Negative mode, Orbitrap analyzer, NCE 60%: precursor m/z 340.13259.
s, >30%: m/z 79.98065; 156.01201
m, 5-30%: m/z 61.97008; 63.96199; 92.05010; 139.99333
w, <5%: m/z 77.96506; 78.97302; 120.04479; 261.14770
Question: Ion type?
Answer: [M-H]-
Question: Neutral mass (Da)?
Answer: 341.1409
Question: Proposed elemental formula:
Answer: C15H23N3O4S
Question: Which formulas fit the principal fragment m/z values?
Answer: 156.01201 C6H6NO2S-; 92.05010 C6H6N-; 79.98065 H2NO2S-; 78.97302 HNO2S-; 63.96199 O2S-; 61.97008 NOS-
Question: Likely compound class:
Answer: Benzenoids > Benzene and substituted derivatives > Benzenesulfonamides
Question: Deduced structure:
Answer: CCN1CCCC1CNC(=O)c1cc(S(N)(=O)=O)ccc1OC
Question: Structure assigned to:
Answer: Levosulpiride
